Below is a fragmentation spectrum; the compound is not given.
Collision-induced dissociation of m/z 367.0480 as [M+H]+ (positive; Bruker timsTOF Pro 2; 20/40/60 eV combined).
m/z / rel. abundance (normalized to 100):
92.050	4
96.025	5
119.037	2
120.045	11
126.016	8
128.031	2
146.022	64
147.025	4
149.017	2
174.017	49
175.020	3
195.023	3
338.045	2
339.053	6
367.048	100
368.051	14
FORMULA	C15H9F3N4O2S
SMILES	O=C(Nc1nnc(C=Cc2ccco2)s1)c1ccc(C(F)(F)F)nc1
